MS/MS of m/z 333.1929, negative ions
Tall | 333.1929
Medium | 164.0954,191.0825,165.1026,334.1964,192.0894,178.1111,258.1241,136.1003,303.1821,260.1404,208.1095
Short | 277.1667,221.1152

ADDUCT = [M-H]-
FORMULA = C17H26N4O3
NEUTRAL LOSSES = CH2O (formaldehyde) to 303.1821
SMILES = Cc1nc(C(C)(C)C)[nH]c(=O)c1C(=O)N1CC2OCCN(C)C2C1
INSTRUMENT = Bruker timsTOF Pro 2
COLLISION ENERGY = 40 eV
CCS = 188.2
